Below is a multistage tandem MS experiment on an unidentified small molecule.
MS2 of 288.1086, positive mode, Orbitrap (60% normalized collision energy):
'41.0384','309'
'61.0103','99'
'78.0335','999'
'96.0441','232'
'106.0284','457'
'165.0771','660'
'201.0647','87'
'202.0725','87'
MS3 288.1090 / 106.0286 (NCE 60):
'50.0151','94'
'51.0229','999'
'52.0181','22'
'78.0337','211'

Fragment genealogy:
C13H14N5O3+, minus C7H10N4O2 gives C6H4NO+
- So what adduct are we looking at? [M+H]+
- Which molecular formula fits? C13H13N5O3
- SMILES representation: Cc1nnc(NC(=O)c2ccc(C(=O)O)nc2)n1C1CC1
